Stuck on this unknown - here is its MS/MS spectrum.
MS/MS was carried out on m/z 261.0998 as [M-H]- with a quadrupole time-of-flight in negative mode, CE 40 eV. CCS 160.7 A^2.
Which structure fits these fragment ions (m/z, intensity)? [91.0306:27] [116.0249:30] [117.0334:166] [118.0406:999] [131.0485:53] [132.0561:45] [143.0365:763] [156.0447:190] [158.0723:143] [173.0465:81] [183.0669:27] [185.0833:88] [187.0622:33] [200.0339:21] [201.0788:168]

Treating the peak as [M-H]- leaves a neutral of 261.0998 + 1.0073 = 262.1071 Da.
Taking C12H14N4O3 from the 16 candidates at 10 ppm (+1.9 ppm error, RDBE 8).
Consistent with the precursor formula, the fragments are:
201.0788 C10H9N4O-, loss of C2H4O2
185.0833 C10H9N4-, loss of C2H4O3
173.0465 C8H5N4O-, loss of C4H8O2
143.0365 C7H3N4-, loss of C5H10O3
118.0406 C6H4N3-, loss of C6H9NO3
Portions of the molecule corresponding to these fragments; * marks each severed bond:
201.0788 *C(CC)NC(=O)c1ccnc2[nH]cnc12
173.0465 *C(*)NC(=O)c1ccnc2[nH]cnc12
118.0406 *c1ccnc2[nH]cnc12
The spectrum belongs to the C12H14N4O3 compound CCC(NC(=O)c1ccnc2[nH]cnc12)C(=O)OC.
